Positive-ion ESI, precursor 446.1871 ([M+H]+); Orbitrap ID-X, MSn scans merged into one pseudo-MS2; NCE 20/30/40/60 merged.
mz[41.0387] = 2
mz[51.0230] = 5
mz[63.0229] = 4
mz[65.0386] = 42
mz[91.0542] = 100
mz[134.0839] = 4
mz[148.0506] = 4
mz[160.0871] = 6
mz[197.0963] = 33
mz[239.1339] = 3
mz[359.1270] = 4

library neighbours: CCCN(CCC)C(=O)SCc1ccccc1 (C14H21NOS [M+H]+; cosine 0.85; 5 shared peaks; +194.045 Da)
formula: C26H24FN3O3
precursor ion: C26H25FN3O3+
fragments: 197.0963 C14H13O+; 148.0506 C7H6N3O+; 91.0542 C7H7+; 65.0386 C5H5+; 63.0229 C5H3+
diagnostic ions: 91.0542 = benzyl/tropylium
groups: carboxylic acid; tertiary amine; benzene ring; imidazole; aryl fluoride
smiles: O=C(O)c1cnc(CN(Cc2ccc(F)cc2)Cc2ccc(OCc3ccccc3)cc2)[nH]1
